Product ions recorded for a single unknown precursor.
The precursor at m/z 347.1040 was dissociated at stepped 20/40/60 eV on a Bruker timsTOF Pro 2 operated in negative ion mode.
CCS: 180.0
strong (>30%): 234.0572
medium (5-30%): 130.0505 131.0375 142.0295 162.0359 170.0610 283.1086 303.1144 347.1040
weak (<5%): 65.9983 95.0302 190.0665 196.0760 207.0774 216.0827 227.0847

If [M-H]- is correct, the neutral compound is 347.1040 + 1.0073 = 348.1113 Da.
99 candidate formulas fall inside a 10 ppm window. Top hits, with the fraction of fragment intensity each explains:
C11H18FN6O4P +0.5 ppm, 100%
C13H16N8O2S -1.2 ppm, 100%
C10H14F2N8O4 +1.9 ppm, 100%
C17H17FN2O5 -2.5 ppm, 100%
C10H17FN8O3S -4.5 ppm, 100%
Equally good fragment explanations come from C17H17FN2O5 and C13H16N8O2S. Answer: C17H17FN2O5, with -2.5 ppm error and RDBE 10.
Assign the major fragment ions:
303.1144 C16H16FN2O3-, loss of carbon dioxide (CO2)
170.0610 C11H8NO-, loss of C6H8FNO4
162.0359 C9H5FNO-, loss of C8H11NO4
131.0375 C8H5NO-, loss of C9H11FNO4
130.0505 C5H8NO3-, loss of C12H8FNO2
Give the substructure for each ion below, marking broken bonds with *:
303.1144 *C1COCCN1C(=O)CCc1ncc(-c2ccccc2F)o1
170.0610 *CCc1ncc(-c2ccccc2*)o1
162.0359 *c1ncc(-c2ccccc2F)o1
130.0505 *N1CCOCC1C(=O)O
Final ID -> O=C(O)C1COCCN1C(=O)CCc1ncc(-c2ccccc2F)o1 | C17H17FN2O5
